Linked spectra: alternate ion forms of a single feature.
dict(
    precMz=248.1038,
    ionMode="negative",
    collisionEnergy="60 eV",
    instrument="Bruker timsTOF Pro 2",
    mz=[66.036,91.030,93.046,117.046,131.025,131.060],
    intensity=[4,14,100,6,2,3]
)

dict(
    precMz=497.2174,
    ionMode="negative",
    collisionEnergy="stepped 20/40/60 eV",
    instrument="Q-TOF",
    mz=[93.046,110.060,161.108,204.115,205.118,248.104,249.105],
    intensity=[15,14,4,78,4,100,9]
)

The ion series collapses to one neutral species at 249.1111 from 248.1038 as [M-H]-, 249.1123 from 497.2174 as [2M-H]-.
Formula	C12H15N3O3
Fragments	from the [2M-H]- precursor, 248.104 C12H14N3O3-, 204.115 C11H14N3O-, 161.108 C10H13N2-, 110.060 C6H8NO-, 93.046 C5H5N2-
Smiles	C1CC(Nc2cccc(C(=O)O)n2)C(C)NC1=O
